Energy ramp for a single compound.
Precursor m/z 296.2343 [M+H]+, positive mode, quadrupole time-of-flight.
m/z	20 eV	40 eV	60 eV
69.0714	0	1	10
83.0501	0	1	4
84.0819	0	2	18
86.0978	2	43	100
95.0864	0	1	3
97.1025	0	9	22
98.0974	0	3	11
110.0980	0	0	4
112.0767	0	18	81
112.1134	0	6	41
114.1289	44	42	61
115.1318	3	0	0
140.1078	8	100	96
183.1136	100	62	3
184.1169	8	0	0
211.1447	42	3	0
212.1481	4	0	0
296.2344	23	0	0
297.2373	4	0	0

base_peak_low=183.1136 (C9H15N2O2+); base_peak_high=86.0978 (C5H12N+)
Formula: C16H29N3O2
Report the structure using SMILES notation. CC1CC(C)CN(C(=O)NCCC(=O)N2CCCCC2)C1
Proper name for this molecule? 3,5-dimethyl-N-[3-oxo-3-(piperidin-1-yl)propyl]piperidine-1-carboxamide
